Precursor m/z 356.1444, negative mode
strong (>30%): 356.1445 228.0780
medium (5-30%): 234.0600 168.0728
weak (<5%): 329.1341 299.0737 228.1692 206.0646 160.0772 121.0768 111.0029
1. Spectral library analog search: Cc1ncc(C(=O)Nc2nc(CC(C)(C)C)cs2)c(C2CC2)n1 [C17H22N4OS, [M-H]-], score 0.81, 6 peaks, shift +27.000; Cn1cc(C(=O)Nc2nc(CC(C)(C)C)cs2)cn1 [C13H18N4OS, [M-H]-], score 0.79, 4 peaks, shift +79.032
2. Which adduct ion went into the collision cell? [M-H]-
3. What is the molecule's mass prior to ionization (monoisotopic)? 357.1511
4. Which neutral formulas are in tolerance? C13H29Cl2N5S (-1.1 ppm), C19H23N3O2S (+1.6 ppm), C18H28ClNO2S (-3.5 ppm), C15H29ClFNO3S (-6.7 ppm), C16H24ClF4NO (+9.6 ppm); 67 CHNOPSFCl formulas within 10 ppm
5. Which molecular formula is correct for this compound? C19H23N3O2S
6. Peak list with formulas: 168.0728 C8H12N2S-
7. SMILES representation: CN1C(=O)CCc2cc(C(=O)Nc3nc(CC(C)(C)C)cs3)ccc21
8. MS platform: Bruker timsTOF Pro 2
9. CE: 40 eV
10. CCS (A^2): 199.7
